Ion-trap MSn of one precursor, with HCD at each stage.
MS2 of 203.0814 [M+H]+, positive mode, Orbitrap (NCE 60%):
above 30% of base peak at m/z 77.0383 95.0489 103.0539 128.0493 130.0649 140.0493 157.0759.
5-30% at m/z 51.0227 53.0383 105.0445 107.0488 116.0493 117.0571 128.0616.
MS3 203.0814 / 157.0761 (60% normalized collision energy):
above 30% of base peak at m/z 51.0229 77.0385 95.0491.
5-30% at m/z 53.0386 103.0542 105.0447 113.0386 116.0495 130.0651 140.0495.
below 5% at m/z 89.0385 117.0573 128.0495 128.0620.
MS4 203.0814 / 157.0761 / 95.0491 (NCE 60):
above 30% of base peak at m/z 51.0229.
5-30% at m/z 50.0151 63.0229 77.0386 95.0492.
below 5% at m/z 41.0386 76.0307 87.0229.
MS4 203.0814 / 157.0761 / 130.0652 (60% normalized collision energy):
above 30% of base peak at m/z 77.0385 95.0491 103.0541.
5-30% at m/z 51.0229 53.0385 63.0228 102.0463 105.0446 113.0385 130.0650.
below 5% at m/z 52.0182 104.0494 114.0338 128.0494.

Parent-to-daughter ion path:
C11H11N2O2+, minus CH2O2 gives C10H9N2+, minus CHN gives C9H8N+
Q: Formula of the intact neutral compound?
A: C11H10N2O2
Q: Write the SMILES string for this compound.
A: O=C(O)Cn1ccc(-c2ccccc2)n1
Q: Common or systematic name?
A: (3-phenyl-1H-pyrazol-1-yl)acetic acid
